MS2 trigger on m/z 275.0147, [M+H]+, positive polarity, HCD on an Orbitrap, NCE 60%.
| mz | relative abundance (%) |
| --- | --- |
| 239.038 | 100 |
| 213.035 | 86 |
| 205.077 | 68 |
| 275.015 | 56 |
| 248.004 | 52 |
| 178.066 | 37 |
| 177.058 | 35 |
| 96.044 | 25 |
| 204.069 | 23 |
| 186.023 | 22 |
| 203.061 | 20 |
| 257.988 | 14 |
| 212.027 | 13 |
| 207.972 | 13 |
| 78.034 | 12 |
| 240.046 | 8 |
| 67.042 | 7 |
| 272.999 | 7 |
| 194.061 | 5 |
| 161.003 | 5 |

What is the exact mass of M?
274.0065
Looking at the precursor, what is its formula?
C14H9Cl2N2+
Annotation, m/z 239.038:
C14H8ClN2+
Anyone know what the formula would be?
C14H8Cl2N2
Compute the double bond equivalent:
11
Class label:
Benzene and substituted derivatives / Halobenzenes
List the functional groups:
nitrile; benzene ring; pyridine; aryl chloride
Structure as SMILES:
N#CC(=Cc1cc(Cl)cc(Cl)c1)c1cccnc1
